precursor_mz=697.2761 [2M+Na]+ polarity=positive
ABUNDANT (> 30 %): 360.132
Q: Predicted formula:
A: C19H19N3O3
Q: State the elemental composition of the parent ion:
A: C38H38N6NaO6+
Q: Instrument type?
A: Bruker timsTOF Pro 2
Q: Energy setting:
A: 20 eV
Q: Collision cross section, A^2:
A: 260.6
